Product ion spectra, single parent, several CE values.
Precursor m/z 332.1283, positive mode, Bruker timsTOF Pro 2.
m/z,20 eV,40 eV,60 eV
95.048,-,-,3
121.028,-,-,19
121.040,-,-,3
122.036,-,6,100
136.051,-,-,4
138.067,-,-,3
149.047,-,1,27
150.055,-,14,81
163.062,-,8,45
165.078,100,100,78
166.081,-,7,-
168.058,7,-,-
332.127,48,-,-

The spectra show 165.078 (C7H9N4O+) as the strongest signal at low energy, with 122.036 (C5H4N3O+) taking its place at high energy.
By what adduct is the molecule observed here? [M+H]+. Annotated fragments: 165.078 C7H9N4O+; 149.047 C6H5N4O+; 122.036 C5H4N3O+. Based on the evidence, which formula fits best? C16H18ClN5O. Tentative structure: CN(C)c1ncc(NC(=O)N2CCc3cc(Cl)ccc3C2)cn1.
